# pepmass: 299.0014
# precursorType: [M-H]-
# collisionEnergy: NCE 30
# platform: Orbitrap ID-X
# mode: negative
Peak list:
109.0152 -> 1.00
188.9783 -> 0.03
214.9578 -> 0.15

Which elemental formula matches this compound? C10H9ClN4O3S. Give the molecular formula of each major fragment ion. 214.9578 C8H4ClO3S-, 188.9783 C7H6ClO2S-, 109.0152 C3HN4O-. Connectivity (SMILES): c1(Cl)ccc(S(=O)(=O)CC(=O)Nc2ncn[nH]2)cc1.
